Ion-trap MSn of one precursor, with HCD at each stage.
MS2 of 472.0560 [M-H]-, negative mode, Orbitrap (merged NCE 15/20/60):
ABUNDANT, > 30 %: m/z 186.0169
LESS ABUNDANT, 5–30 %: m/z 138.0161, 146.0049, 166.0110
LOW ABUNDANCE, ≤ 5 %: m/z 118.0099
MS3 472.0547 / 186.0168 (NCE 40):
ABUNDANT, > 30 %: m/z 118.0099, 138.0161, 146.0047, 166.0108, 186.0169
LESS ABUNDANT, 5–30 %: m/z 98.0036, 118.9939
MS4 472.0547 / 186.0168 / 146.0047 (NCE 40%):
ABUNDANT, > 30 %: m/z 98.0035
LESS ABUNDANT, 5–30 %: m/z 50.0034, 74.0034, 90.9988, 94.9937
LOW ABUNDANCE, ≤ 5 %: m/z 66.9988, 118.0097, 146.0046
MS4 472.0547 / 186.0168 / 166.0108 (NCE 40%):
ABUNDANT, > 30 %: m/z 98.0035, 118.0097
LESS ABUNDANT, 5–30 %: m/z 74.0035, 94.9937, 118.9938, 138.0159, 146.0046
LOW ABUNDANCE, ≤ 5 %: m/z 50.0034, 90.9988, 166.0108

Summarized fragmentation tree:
C20H12F6N3O2S-, minus C12H9F3N2OS gives C8H3F3NO-, minus F2H2 gives C8HFNO-
C20H12F6N3O2S-, minus C12H9F3N2OS gives C8H3F3NO-, minus FH gives C8H2F2NO-
Formula: C20H13F6N3O2S
Class: Benzene and substituted derivatives / Benzoic acids and derivatives
Smiles: C(F)(F)(F)c1ccc(C#N)cc1OCC(C)(C#N)NC(=O)c1ccc(SC(F)(F)F)cc1
Name: Monepantel
